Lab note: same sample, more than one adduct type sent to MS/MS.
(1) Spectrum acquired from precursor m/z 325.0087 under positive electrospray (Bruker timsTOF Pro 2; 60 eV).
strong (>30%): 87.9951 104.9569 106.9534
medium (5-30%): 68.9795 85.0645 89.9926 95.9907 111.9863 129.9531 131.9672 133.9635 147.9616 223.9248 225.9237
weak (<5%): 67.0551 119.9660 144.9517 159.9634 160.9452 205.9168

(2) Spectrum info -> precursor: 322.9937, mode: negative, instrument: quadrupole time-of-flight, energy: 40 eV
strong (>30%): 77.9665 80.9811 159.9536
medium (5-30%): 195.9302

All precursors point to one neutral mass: 324.0014 from 325.0087 as [M+H]+, 324.0010 from 322.9937 as [M-H]-.
{"formula": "C10H13ClN2O4S2", "fragments": "from the [M-H]- precursor, 195.9302 C4H3ClNO2S2-, 159.9536 C4H2NO2S2-, 80.9811 C4HS-, 77.9665 NO2S-", "smiles": "NS(=O)(=O)c1sc(Cl)cc1C(=O)NCC1CCCO1"}
